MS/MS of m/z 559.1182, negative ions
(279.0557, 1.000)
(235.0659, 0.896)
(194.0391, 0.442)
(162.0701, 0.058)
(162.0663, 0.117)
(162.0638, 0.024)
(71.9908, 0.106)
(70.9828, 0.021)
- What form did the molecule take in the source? [2M-H]-
- exact_mass_neutral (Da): 280.0630
- Formula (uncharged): C11H12N4O3S
- Elucidated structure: Cn1nc(C)cc1C(=O)NCc1nc(C(=O)O)cs1
- Instrument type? Bruker timsTOF Pro 2
- CE: stepped 20/40/60 eV
- CCS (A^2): 224.1
